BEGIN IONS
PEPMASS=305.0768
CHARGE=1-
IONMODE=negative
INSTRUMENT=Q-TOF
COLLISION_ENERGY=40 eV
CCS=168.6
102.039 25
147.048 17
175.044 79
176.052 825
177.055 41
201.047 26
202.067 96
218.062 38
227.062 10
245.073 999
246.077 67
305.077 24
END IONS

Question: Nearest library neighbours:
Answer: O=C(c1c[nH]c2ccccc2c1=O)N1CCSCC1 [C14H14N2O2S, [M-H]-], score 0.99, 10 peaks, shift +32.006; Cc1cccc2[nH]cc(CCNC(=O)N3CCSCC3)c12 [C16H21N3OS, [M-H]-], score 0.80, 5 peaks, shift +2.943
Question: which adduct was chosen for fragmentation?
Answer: [M-H]-
Question: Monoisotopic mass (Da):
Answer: 306.0838
Question: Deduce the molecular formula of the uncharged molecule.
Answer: C15H15FN2O2S
Question: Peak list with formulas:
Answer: 245.073 C13H10FN2O2-; 176.052 C10H7FNO-; 175.044 C10H6FNO-
Question: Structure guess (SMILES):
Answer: c1c(F)cc2c(=O)c(C(=O)N3CCSCC3)c[nH]c2c1C
